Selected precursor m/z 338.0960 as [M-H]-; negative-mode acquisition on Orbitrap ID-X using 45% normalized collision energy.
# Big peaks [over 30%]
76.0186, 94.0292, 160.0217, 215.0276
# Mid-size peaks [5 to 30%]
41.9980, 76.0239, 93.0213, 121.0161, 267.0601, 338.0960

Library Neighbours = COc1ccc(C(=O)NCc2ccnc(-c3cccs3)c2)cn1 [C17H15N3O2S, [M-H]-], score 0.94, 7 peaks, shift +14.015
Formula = C18H17N3O2S
Fragments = 215.0276 C11H7N2OS-, 160.0217 C9H6NS-, 94.0292 C5H4NO-
Groups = amide; pyridine; thiophene
Smiles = CCOc1ccc(C(=O)NCc2cncc(-c3cccs3)c2)cn1
